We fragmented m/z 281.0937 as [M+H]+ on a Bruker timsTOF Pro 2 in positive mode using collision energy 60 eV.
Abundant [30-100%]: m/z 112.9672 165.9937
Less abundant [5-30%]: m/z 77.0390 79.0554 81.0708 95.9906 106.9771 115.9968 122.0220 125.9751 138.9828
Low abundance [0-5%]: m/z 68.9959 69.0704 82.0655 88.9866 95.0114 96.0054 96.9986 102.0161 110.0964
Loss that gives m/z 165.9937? C6H13NO
Which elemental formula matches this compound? C11H15F3N2OS
Substructures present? alcohol, tertiary amine, thiazole, trifluoromethyl
SMILES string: C1C(C(C)(C)O)CN1Cc1ncc(C(F)(F)F)s1
